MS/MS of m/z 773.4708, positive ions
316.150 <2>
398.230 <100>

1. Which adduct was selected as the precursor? [2M+Na]+
2. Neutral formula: C22H33NO4
3. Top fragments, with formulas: 398.230 C22H33NNaO4+
4. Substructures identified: amide; alcohol; methoxy; benzene ring; pyrrolidine
5. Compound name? {1-[2-(cyclohexyloxy)-4-methoxybenzoyl]-3-propylpyrrolidin-3-yl}methanol
6. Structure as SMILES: c1(OC)ccc(C(=O)N2CCC(CO)(CCC)C2)c(OC2CCCCC2)c1
7. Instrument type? Bruker timsTOF Pro 2
8. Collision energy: 40 eV
9. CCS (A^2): 287.8
